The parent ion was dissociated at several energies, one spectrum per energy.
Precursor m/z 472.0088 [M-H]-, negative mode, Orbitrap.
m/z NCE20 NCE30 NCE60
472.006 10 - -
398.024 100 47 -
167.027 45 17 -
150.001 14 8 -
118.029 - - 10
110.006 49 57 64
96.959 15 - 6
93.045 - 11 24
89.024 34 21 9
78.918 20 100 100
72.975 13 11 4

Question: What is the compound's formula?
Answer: C19H16BrN5O3S
Question: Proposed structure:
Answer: Cn1ncc(Br)c1C(=O)Oc1cccc(C=NNC(=O)CSc2ccccn2)c1
